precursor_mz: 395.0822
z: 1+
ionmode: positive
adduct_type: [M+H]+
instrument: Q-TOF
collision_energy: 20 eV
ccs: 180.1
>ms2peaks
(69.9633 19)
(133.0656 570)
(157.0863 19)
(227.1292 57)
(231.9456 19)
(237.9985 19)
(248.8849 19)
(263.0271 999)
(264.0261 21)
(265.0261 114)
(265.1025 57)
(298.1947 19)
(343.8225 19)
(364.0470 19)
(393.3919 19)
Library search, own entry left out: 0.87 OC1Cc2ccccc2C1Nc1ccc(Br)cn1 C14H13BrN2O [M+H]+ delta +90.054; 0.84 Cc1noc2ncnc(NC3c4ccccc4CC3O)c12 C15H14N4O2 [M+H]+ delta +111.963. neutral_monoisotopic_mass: 394.0754. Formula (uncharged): C18H19ClN2O4S. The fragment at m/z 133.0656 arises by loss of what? C9H11ClN2O3S. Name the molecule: 1-[(3-chloro-4-methanesulfonylphenyl)methyl]-3-(2-methyl-2,3-dihydro-1-benzofuran-3-yl)urea. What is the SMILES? CS(=O)(=O)c1ccc(CNC(=O)NC2c3ccccc3OC2C)cc1Cl.
